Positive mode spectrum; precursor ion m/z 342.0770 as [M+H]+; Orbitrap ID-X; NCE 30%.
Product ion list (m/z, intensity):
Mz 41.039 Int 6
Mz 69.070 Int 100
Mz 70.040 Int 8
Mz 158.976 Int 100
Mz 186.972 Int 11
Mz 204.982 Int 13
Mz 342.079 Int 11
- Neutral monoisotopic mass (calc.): 341.0698
- Candidate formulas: C15H17Cl2N3O2 (-0.2 ppm), C22H7N5 (-1.2 ppm), C19H13F2NOS (+3.3 ppm); 47 CHNOPSFCl formulas within 5 ppm
- Which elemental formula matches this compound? C15H17Cl2N3O2
- Which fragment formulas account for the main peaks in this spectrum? 204.982 C8H7Cl2O2+, 186.972 C8H5Cl2O+, 158.976 C7H5Cl2+, 70.040 C2H4N3+, 69.070 C5H9+, 41.039 C3H5+
- Is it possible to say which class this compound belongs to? Halobenzenes
- What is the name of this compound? Propiconazole
- Propose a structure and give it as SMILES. CCCC1COC(Cn2cncn2)(c2ccc(Cl)cc2Cl)O1
